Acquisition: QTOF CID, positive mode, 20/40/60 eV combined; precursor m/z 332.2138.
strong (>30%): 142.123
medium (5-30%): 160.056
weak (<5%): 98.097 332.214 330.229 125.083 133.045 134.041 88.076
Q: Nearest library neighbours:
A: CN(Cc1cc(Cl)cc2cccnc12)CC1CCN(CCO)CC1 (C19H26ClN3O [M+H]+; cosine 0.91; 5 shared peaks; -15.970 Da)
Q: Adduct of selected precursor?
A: [M+H]+
Q: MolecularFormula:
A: C19H26FN3O
Q: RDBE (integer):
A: 8
Q: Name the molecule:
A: 2-[4-({[(5-fluoroquinolin-8-yl)methyl](methyl)amino}methyl)piperidin-1-yl]ethan-1-ol
Q: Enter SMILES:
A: CN(Cc1ccc(F)c2cccnc12)CC1CCN(CCO)CC1
